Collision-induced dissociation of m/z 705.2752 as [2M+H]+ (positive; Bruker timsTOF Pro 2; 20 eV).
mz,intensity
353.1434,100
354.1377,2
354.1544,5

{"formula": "C16H18F2N4O3"}
